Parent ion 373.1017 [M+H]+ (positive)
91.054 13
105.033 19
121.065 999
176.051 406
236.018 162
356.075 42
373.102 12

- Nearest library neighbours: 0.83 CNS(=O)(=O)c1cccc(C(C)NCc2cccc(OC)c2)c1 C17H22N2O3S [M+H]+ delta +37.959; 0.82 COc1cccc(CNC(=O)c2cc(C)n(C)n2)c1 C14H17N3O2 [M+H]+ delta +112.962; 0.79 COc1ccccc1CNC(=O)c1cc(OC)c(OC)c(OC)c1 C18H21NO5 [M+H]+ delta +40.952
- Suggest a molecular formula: C19H17FN2O3S
- Which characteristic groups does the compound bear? amide, methoxy, thioether, benzene ring, aryl fluoride
- Structural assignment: COc1cccc(CNC(=O)CSc2ncc(-c3ccc(F)cc3)o2)c1
- MS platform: Orbitrap ID-X
- Collision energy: 30% (normalized)
